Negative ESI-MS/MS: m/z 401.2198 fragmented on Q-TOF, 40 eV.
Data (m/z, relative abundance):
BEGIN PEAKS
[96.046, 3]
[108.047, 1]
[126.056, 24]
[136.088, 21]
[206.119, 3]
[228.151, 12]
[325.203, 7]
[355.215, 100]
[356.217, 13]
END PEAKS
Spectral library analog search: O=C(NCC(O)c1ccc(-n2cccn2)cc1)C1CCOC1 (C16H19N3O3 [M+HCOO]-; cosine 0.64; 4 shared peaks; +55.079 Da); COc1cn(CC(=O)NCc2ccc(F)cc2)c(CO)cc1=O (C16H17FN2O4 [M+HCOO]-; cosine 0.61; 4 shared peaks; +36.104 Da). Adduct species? [M+HCOO]-. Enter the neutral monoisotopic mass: 356.2212. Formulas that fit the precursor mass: C20H28N4O2 (+1.0 ppm), C16H33FO7 (+1.6 ppm), C17H32ClF3N2 (+2.8 ppm), C13H25FN10O (+5.4 ppm); 34 CHNOPSFCl formulas within 10 ppm. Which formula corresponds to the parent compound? C20H28N4O2. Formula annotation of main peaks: 355.215 C20H27N4O2-; 325.203 C19H25N4O-; 228.151 C14H18N3-; 206.119 C12H16NO2-; 136.088 C7H10N3-; 126.056 C6H8NO2-. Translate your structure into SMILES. CCc1nc(C)cc(N2CCC3(NC(=O)C4C5COCC54)CCCC23)n1.
